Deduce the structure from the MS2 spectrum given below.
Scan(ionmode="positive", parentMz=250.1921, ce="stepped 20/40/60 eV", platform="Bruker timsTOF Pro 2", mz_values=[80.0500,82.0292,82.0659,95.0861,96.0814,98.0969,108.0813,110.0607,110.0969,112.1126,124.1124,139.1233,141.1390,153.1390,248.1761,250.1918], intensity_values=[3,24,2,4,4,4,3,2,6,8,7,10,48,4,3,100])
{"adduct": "[M+H]+", "neutral_mass": "249.1841", "precursor_ion": "C14H24N3O+", "fragments": "141.1390 C8H17N2+, 139.1233 C8H15N2+, 82.0292 C4H4NO+", "formula": "C14H23N3O", "rdbe": "5", "groups": "secondary amine, tertiary amine, piperidine, pyrrolidine", "smiles": "CCc1nocc1CN1CCC2(CCCNC2)C1"}
